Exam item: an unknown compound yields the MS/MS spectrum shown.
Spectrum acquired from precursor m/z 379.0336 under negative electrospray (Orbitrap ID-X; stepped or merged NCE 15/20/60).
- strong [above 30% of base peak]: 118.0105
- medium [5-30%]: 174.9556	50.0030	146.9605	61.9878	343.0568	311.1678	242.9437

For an [M+Cl]- ion, the uncharged species has mass 379.0336 - 34.9694 = 344.0642 Da.
Taking C14H14F2N2O4S from the 60 candidates at 5 ppm (-0.1 ppm error, RDBE 8).
Taking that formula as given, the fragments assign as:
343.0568 C14H13F2N2O4S-, loss of hydrogen chloride (ClH)
118.0105 C4H2F2NO-, loss of C10H12ClNO3S
50.0030 C3N-, loss of C11H14ClF2NO4S
For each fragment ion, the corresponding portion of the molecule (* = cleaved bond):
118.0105 *c1cc(C(F)F)on1
Taken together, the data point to O=S(=O)(NCc1cc(C(F)F)on1)c1ccc2c(c1)CCCO2 (C14H14F2N2O4S).
